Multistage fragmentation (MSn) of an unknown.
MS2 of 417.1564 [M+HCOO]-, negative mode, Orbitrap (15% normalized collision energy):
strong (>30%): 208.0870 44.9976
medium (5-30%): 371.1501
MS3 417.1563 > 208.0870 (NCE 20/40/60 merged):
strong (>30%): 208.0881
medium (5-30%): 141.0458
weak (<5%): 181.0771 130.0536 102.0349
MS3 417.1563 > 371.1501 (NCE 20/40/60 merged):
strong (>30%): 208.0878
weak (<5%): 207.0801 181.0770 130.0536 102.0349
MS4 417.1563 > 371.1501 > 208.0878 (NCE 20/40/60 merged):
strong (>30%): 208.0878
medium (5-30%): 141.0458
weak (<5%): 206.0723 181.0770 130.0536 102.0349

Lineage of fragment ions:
C23H21N4O4- -(C10H11NO4)-> C13H10N3-
C23H21N4O4- -(CH2O2)-> C22H19N4O2- -(C9H9NO2)-> C13H10N3-
{"formula": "C22H20N4O2", "smiles": "COc1ccc(CNC(=O)Nc2ccccc2-c2cn3ccccc3n2)cc1"}
